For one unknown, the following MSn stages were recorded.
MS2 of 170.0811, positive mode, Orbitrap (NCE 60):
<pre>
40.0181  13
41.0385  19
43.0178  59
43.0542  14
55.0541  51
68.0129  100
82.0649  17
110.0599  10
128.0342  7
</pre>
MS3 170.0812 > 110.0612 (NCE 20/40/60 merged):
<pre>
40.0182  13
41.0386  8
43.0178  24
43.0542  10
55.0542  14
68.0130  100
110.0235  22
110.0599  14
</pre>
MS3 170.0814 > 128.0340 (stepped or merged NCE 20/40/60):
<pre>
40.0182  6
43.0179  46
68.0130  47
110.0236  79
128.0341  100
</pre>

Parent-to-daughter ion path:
C8H12NO3+ -(C3H6)-> C5H6NO3+
Question: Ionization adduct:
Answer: [M+H]+
Question: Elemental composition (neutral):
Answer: C8H11NO3
Question: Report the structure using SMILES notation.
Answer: c1(C(C)C)nc(C(=O)O)c(C)o1
